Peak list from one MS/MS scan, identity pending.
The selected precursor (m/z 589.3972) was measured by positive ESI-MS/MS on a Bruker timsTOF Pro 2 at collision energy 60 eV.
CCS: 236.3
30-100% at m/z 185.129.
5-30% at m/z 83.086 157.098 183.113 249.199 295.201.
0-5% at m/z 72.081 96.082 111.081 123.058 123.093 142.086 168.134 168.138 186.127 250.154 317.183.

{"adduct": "[2M+H]+", "formula": "C16H26N2O3", "smiles": "O=C1OCCC1N1CCCN(C(=O)CC2CCCC2)CC1"}
